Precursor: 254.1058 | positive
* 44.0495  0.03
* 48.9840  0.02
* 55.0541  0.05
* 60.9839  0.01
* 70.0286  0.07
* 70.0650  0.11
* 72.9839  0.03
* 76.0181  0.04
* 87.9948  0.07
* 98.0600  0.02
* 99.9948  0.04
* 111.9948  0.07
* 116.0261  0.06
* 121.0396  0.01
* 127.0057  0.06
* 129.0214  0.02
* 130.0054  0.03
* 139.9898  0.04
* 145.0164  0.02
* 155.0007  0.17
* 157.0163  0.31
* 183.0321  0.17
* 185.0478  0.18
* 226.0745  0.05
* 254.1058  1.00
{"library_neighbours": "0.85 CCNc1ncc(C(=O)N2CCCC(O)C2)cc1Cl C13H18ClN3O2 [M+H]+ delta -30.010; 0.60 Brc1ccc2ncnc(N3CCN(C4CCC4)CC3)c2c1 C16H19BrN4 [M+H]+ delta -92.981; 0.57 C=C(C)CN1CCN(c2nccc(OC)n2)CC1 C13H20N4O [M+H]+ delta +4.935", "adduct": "[M+H]+", "candidate_formulas": "C7H13F2N5O3 (-0.5 ppm), C12H16ClN3O (+1.3 ppm), C9H17ClFN3O2 (-3.2 ppm); 8 CHNOPSFCl formulas within 5 ppm", "formula": "C12H16ClN3O", "precursor_ion": "C12H17ClN3O+", "smiles": "CCNc1ncc(C(=O)N2CCCC2)cc1Cl", "instrument": "Orbitrap ID-X, MSn scans merged into one pseudo-MS2", "collision_energy": "NCE 20/40/45/60 merged"}
